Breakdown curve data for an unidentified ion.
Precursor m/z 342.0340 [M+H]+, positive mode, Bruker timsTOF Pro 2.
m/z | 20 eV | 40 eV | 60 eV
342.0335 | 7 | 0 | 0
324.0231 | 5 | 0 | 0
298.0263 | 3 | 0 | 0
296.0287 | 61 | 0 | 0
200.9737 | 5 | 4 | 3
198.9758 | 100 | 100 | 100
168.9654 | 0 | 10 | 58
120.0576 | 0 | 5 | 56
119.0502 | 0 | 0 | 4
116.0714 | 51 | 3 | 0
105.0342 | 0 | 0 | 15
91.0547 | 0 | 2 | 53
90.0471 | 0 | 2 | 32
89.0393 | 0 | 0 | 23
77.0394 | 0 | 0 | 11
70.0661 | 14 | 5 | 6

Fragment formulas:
296.0287 C13H15BrNO2+; 198.9758 C8H8BrO+; 168.9654 C7H6Br+; 120.0576 C8H8O+; 116.0714 C5H10NO2+; 105.0342 C7H5O+; 91.0547 C7H7+; 90.0471 C7H6+
Which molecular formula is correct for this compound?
C14H16BrNO4
Chemical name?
1-[2-(2-bromo-5-methoxyphenyl)acetamido]cyclobutane-1-carboxylic acid
Tentative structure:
COc1ccc(Br)c(CC(=O)NC2(C(=O)O)CCC2)c1
